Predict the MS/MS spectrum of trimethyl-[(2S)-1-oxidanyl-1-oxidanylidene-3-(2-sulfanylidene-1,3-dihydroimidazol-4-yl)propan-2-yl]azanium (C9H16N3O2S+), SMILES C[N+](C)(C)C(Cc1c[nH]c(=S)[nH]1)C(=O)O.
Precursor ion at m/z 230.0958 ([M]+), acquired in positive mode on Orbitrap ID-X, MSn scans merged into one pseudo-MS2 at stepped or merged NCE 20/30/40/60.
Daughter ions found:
ProductMz    I(rel) annotation
  127.032       100  C5H7N2S+
   69.057        28    C4H7N+
  186.106        26 C8H16N3S+
   68.049        21    C4H6N+
   60.081        19   C3H10N+
  100.021        11
   67.042         9    C4H5N+
   41.039         7     C3H5+
